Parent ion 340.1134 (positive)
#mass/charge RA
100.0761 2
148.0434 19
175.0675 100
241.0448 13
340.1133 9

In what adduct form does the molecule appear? [M+H]+
What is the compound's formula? C15H18FN3O3S
Fragment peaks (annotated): 241.0448 C10H10FN2O2S+; 175.0675 C10H8FN2+; 148.0434 C5H10NO2S+
Identify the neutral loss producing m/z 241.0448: C5H9NO
Structure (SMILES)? CCNC(=O)CCS(=O)(=O)Cc1ccn(-c2cccc(F)c2)n1
Chemical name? N-ethyl-3-{[1-(3-fluorophenyl)-1H-pyrazol-3-yl]methanesulfonyl}propanamide
Instrument: Bruker timsTOF Pro 2
CE: 20 eV
Collision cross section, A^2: 174.2
